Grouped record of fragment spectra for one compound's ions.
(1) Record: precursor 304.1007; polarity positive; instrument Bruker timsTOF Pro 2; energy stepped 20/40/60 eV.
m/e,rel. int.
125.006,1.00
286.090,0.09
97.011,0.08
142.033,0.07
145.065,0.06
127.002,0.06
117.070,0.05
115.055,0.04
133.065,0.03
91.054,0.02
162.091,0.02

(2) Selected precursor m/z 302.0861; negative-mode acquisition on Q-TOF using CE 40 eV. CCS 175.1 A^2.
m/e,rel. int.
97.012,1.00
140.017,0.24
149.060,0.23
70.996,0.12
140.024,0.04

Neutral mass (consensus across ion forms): 303.0934 from 304.1007 as [M+H]+, 303.0934 from 302.0861 as [M-H]-
FORMULA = C16H17NO3S
FRAGMENTS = from the [M-H]- precursor, 149.060 C9H9O2-; 140.017 C6H6NOS-; 97.012 C5H5S-
SMILES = Cc1ccsc1C(=O)NCC(Cc1ccccc1)C(=O)O
